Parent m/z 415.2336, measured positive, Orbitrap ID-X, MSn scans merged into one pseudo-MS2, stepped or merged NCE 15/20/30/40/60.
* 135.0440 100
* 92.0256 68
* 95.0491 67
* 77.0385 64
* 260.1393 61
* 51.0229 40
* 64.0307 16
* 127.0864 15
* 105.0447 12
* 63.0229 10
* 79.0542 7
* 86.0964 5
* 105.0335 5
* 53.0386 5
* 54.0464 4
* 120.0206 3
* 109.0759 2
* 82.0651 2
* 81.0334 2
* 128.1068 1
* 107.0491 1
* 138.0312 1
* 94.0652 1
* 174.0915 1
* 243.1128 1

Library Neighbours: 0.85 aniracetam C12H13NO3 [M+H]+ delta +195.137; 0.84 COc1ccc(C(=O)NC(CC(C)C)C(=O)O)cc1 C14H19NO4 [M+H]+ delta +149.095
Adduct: [M+H]+
Formula: C22H30N4O4
Name: N-[(2S,3S)-1-{4-[5-(2-methoxyphenyl)-1,2,4-oxadiazol-3-yl]piperidin-1-yl}-3-methyl-1-oxopentan-2-yl]acetamide
Smiles: CCC(C)C(NC(C)=O)C(=O)N1CCC(c2noc(-c3ccccc3OC)n2)CC1
